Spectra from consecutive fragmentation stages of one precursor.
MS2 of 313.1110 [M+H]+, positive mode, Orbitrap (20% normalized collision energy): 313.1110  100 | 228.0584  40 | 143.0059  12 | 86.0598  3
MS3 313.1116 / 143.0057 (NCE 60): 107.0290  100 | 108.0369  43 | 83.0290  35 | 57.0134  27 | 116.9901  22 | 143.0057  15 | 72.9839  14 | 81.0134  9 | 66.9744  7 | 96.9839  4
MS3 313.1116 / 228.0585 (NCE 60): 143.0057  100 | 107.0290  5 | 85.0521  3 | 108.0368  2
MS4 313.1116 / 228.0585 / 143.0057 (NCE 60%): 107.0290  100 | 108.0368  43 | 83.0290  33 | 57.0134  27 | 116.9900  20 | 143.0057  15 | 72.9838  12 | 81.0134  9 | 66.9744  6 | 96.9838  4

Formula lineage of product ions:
C15H19ClFN2O2+, minus C8H14N2O2 gives C7H5ClF+
C15H19ClFN2O2+, minus C4H7NO gives C11H12ClFNO+, minus C4H7NO gives C7H5ClF+
{"formula": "C15H18ClFN2O2", "smiles": "c1ccc(Cl)c(CN2CCOC(C(=O)NC3CC3)C2)c1F"}
